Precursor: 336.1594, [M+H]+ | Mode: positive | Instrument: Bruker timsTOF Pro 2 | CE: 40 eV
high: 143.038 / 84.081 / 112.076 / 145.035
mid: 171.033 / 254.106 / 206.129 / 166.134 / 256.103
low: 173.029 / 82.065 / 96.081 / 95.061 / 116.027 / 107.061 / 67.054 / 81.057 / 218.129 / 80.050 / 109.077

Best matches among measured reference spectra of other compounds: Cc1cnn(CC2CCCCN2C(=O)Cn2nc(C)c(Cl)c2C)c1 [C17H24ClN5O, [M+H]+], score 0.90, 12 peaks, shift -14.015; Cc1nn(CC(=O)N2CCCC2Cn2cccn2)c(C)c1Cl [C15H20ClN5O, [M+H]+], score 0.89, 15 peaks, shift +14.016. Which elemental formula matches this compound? C16H22ClN5O. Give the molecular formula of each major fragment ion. 143.038 C6H8ClN2+, 112.076 C6H10NO+, 84.081 C5H10N+. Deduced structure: Cc1cnn(CC2CCCN2C(=O)Cn2nc(C)c(Cl)c2C)c1. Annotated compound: 2-(4-chloro-3,5-dimethyl-1H-pyrazol-1-yl)-1-{2-[(4-methyl-1H-pyrazol-1-yl)methyl]pyrrolidin-1-yl}ethan-1-one.
